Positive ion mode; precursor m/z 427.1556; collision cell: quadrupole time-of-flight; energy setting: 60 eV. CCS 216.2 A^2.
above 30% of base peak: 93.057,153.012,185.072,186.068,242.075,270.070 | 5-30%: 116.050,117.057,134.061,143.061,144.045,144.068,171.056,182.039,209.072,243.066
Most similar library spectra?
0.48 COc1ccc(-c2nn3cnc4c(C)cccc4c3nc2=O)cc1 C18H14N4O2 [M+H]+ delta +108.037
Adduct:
[M+H]+
From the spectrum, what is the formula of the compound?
C20H22N6O3S
Note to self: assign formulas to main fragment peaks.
182.039 C7H8N3OS+; 153.012 C6H5N2OS+; 93.057 C6H7N+
Which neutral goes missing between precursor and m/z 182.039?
C13H15N3O2
Structure, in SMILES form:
CC(C)(C)OC(=O)N1CCc2nc(NC(=O)c3cn(-c4ccccc4)nn3)sc2C1
